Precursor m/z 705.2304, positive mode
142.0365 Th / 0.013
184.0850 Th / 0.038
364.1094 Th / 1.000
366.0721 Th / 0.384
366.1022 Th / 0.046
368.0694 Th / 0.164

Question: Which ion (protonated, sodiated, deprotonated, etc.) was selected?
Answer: [2M+Na]+
Question: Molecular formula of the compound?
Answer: C18H19N3O2S
Question: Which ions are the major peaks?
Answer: 184.0850 C9H11N3Na+
Question: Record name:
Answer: 2-[(3-methoxyphenyl)sulfanyl]-N-({5-methylimidazo[1,2-a]pyridin-2-yl}methyl)acetamide
Question: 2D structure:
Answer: COc1cccc(SCC(=O)NCc2cn3c(C)cccc3n2)c1
Question: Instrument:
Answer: Bruker timsTOF Pro 2
Question: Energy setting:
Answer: 20/40/60 eV combined
Question: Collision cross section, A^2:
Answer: 252.6
